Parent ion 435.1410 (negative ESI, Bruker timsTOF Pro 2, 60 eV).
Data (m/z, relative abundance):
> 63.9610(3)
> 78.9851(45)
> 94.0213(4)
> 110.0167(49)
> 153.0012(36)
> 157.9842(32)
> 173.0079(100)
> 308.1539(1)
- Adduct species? [M+HCOO]-
- MolecularFormula: C20H23FN2O3S
- Structure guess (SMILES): c1ccccc1CN1CCC(NC(=O)c2cc(S(C)(=O)=O)ccc2F)CC1
